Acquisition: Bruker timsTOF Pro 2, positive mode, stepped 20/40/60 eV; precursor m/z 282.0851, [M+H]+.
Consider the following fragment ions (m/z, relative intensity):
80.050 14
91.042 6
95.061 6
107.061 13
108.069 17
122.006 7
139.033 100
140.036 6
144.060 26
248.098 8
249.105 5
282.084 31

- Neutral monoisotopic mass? 281.0769
- Which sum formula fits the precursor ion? C11H16N5S2+
- For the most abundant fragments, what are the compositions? 144.060 C5H10N3S+, 139.033 C6H7N2S+, 122.006 C6H4NS+, 108.069 C6H8N2+, 107.061 C6H7N2+, 95.061 C5H7N2+, 91.042 C6H5N+, 80.050 C5H6N+
- m/z 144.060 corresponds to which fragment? C5H10N3S+
- Determine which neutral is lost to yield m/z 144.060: C6H6N2S
- Which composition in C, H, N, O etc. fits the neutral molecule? C11H15N5S2
- What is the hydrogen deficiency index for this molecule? 7
- Functional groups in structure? aniline nitrogen; thioether; pyridine
- Name: 6-({[5-(propylamino)-1,3,4-thiadiazol-2-yl]sulfanyl}methyl)pyridin-2-amine
- Annotated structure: CCCNc1nnc(SCc2cccc(N)n2)s1
